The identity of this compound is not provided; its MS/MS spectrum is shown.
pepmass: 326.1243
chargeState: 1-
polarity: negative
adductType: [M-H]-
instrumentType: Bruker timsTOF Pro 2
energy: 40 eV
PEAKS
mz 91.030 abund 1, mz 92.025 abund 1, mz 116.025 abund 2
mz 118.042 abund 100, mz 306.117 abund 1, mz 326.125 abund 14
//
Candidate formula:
C14H16F3N5O
Predicted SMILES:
NCC1CN(C(=O)c2ncnc3[nH]ccc23)CCC1C(F)(F)F
Name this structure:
1-(1-{7H-pyrrolo[2,3-d]pyrimidine-4-carbonyl}-4-(trifluoromethyl)piperidin-3-yl)methanamine
